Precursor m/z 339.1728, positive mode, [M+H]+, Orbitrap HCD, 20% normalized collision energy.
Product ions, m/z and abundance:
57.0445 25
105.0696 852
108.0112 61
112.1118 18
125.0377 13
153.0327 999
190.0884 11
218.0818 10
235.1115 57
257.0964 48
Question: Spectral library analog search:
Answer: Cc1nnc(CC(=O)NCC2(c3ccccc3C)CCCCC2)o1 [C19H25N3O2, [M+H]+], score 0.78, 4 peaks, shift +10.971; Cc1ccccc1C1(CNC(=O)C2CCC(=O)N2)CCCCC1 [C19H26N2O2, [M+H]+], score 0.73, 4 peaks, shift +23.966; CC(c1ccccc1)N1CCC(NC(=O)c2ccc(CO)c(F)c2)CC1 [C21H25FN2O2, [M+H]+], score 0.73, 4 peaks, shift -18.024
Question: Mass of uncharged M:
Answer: 338.1664
Question: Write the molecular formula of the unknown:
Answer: C17H26N2O3S
Question: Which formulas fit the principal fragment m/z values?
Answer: 153.0327 C3H9N2O3S+; 108.0112 C2H6NO2S+; 105.0696 C8H9+
Question: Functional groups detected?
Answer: amide; sulfonamide; benzene ring
Question: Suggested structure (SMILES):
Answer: CC(NC(=O)CN(C1CCCCC1)S(C)(=O)=O)c1ccccc1
